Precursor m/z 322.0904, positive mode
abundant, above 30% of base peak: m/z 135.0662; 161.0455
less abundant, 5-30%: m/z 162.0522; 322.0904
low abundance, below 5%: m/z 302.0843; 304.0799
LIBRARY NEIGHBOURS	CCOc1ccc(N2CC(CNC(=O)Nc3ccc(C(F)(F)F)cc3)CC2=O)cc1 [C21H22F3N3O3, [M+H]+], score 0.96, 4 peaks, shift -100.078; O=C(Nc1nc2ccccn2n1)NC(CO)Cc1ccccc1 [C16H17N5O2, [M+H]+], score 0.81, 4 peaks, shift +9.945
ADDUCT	[M+H]+
CANDIDATE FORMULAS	C10H15F4NO6 (-1.3 ppm), C14H10F3N5O (-1.9 ppm), C10H19Cl2F2N3O2 (+2.8 ppm), C11H16F5NO2S (+2.9 ppm), C16H14ClF2N3 (-4.1 ppm); 31 CHNOPSFCl formulas within 5 ppm
FORMULA	C14H10F3N5O
FRAGMENTS	304.0799 C14H9F3N5+; 162.0522 C7H7F3N+; 161.0455 C7H5N4O+; 135.0662 C6H7N4+
NEUTRAL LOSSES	H2O (water) to 304.0799
NAME	3-{[1,2,4]TRIAZOLO[1,5-A]PYRIDIN-8-YL}-1-[3-(TRIFLUOROMETHYL)PHENYL]UREA
SMILES	O=C(Nc1cccc(C(F)(F)F)c1)Nc1cccn2ncnc12
INSTRUMENT	Orbitrap ID-X
COLLISION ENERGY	NCE 30%
